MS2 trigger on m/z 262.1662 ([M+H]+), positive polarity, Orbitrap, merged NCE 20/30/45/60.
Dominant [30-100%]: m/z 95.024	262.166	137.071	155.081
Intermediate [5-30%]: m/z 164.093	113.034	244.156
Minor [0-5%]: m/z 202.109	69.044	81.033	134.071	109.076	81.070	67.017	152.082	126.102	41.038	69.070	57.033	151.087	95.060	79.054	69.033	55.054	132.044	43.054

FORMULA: C13H19N5O
SMILES: CCc1nn(C)cc1NC(=O)c1ccn(C(C)C)n1
